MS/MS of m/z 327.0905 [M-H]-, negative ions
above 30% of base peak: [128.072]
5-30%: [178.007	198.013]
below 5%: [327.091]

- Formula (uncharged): C15H18ClFN2O3
- Which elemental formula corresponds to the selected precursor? C15H17ClFN2O3-
- Fragment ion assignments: 198.013 C9H6ClFNO-; 178.007 C9H5ClNO-; 128.072 C6H10NO2-
- Structure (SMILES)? CC1(C(=O)O)CCCN1CCC(=O)Nc1ccc(Cl)cc1F
- MS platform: Bruker timsTOF Pro 2
- Energy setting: 20 eV
- Collision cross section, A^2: 174.2
